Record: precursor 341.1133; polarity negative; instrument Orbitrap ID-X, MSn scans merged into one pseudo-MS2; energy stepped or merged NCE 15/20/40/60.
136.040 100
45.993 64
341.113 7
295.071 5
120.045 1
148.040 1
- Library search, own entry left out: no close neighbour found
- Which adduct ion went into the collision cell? [M-H]-
- Which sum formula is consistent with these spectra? C18H18N2O5
- Can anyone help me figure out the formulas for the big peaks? 295.071 C16H11N2O4-, 136.040 C7H6NO2-, 45.993 NO2-
- What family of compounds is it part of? Amino acids, peptides, and analogues
- Structure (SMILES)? CCOC(=O)C(Cc1ccc([N+](=O)[O-])cc1)NC(=O)c1ccccc1
